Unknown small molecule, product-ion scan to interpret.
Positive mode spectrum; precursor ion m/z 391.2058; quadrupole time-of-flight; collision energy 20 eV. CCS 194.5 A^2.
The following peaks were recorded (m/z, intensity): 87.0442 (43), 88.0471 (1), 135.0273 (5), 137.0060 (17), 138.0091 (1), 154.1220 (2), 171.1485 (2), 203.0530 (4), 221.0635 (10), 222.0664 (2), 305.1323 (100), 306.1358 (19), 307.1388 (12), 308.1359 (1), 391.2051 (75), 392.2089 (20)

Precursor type [M+H]+; M(neutral) = 391.2058 - 1.0073 = 390.1985 Da.
Mass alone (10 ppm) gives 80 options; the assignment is C21H30N2O3S, error +2.1 ppm, RDBE 8.
Major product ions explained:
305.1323 C16H21N2O2S+, loss of C5H10O
221.0635 C12H13O2S+, loss of C9H18N2O
203.0530 C12H11OS+, loss of C9H20N2O2
137.0060 C7H5OS+, loss of C14H26N2O2
135.0273 C8H7S+, loss of C13H24N2O3
Identified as C1CC(NC(=O)c2ccccc2SCC2CCCO2)CCN1C(=O)C(C)C (molecular formula C21H30N2O3S).
Isomers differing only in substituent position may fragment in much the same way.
